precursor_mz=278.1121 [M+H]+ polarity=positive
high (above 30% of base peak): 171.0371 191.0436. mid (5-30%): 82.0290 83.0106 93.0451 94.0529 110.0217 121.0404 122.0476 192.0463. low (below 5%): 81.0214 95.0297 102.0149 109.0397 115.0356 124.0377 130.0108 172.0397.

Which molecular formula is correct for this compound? C11H14F3N3O2
Which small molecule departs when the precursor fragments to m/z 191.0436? C4H9NO
How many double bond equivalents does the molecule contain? 5
Canonical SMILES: Cc1nn(CC(F)(F)F)cc1C(=O)N1CCC(O)C1
Which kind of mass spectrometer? Bruker timsTOF Pro 2
CE: 60 eV
Collision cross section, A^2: 158.6
